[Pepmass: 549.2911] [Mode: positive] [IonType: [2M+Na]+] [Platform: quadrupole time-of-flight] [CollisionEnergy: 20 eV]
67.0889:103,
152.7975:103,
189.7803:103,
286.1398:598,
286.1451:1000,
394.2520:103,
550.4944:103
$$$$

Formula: C15H21NO3
